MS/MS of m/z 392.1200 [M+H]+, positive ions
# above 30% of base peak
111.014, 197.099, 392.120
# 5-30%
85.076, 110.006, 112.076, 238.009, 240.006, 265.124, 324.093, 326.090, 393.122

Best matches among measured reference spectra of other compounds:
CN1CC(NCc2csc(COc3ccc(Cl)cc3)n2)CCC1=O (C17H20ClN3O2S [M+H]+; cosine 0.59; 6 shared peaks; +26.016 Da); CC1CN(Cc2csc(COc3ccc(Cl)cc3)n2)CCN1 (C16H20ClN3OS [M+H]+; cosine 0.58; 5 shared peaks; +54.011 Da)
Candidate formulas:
C19H22ClN3O2S (+1.5 ppm), C18H22N3O3PS (+2.0 ppm), C15H20F6NO2P (-2.2 ppm), C11H20F3N5O5S (-2.6 ppm), C9H14F5N9O3 (-3.2 ppm); 140 CHNOPSFCl formulas within 10 ppm
What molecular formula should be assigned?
C19H22ClN3O2S
Major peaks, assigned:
238.009 C11H9ClNOS+; 111.014 C5H5NS+; 110.006 C5H4NS+
If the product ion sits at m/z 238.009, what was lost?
C8H14N2O
Hydrogen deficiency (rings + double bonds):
10
Structure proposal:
O=C(C1CC1)N1CCN(Cc2csc(COc3ccc(Cl)cc3)n2)CC1
MS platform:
Bruker timsTOF Pro 2
Which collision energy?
stepped 20/40/60 eV
Collision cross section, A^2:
189.7
